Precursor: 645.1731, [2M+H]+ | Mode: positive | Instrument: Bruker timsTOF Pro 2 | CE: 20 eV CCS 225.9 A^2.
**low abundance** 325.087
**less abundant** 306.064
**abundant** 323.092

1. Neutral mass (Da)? 322.0833
2. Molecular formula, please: C14H15ClN4O3
3. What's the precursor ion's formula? C28H31Cl2N8O6+
4. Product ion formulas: 306.064 C14H13ClN3O3+
5. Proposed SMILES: Cn1c(CNc2cc(Cl)ccc2C(N)=O)cc(=O)n(C)c1=O
6. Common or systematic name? 4-chloro-2-{[(1,3-dimethyl-2,6-dioxo-1,2,3,6-tetrahydropyrimidin-4-yl)methyl]amino}benzamide
